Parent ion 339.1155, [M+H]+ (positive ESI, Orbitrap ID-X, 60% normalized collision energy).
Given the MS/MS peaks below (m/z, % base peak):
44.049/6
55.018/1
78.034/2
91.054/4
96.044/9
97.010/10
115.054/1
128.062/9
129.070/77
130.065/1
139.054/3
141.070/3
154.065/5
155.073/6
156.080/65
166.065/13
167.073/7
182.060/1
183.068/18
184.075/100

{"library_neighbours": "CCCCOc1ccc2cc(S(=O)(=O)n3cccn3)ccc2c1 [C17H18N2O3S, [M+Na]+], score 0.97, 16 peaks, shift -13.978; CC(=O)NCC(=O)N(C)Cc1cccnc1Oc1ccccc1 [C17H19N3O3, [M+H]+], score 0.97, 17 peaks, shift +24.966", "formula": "C19H18N2O2S", "name": "N-METHYL-N-[(2-PHENOXYPYRIDIN-3-YL)METHYL]-2-(THIOPHEN-2-YL)ACETAMIDE", "smiles": "CN(Cc1cccnc1Oc1ccccc1)C(=O)Cc1cccs1"}
